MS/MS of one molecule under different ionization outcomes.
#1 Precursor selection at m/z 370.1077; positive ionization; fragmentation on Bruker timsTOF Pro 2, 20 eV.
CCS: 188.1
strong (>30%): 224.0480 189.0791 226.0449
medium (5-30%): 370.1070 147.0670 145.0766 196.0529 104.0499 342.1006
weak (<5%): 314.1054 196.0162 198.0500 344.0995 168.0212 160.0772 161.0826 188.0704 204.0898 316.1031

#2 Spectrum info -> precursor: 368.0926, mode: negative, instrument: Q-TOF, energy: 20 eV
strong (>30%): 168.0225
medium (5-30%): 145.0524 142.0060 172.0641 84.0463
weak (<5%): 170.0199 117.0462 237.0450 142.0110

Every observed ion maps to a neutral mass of 369.1004 from 370.1077 as [M+H]+, 369.0999 from 368.0926 as [M-H]-.
1. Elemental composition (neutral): C18H16ClN5O2
2. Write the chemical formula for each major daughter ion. from the [M-H]- precursor, 168.0225 C8H7ClNO-, 145.0524 C7H5N4-, 142.0060 C6H5ClNO-, 84.0463 C4H6NO-
3. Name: 1-(6-chloro-3,4-dihydro-2H-1,4-benzoxazin-4-yl)-2-(5-phenyl-2H-1,2,3,4-tetrazol-2-yl)propan-1-one
4. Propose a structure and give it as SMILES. CC(C(=O)N1CCOc2ccc(Cl)cc21)n1nnc(-c2ccccc2)n1
